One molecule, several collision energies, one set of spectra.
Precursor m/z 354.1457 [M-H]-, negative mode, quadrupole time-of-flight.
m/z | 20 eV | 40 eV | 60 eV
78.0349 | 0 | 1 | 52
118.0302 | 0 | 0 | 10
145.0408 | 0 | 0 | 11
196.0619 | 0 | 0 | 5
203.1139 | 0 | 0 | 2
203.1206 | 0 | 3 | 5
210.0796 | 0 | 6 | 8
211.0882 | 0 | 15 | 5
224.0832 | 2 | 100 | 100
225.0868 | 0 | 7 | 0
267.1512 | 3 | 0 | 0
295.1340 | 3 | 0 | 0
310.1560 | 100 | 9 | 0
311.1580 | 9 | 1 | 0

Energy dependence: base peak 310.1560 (C18H20N3O2-) at low CE -> 224.0832 (C13H10N3O-) at high CE.
Q: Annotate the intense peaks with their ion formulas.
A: 310.1560 C18H20N3O2-, 224.0832 C13H10N3O-, 211.0882 C13H11N2O-, 78.0349 C5H4N-
Q: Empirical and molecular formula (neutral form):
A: C19H21N3O4
Q: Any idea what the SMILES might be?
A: CN(C(=O)c1ccncc1)c1ccc(CNC(=O)C(C)(C)C(=O)O)cc1
Q: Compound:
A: 2,2-dimethyl-2-({[4-(N-methylpyridine-4-amido)phenyl]methyl}carbamoyl)acetic acid
